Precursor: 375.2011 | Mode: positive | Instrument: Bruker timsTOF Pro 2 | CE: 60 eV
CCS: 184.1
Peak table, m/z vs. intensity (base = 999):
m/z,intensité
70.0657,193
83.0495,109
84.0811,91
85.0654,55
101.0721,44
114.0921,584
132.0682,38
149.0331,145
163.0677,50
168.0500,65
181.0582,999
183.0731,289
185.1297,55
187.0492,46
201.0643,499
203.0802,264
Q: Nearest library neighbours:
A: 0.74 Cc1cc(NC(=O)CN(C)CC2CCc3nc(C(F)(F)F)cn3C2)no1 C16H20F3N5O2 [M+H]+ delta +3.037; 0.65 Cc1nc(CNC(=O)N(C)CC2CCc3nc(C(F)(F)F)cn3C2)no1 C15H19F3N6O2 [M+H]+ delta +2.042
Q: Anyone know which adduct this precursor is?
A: [M+H]+
Q: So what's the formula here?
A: C17H25F3N4O2
Q: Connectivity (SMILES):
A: CN(CC(=O)NC1CCOCC1)CC1CCc2nc(C(F)(F)F)cn2C1
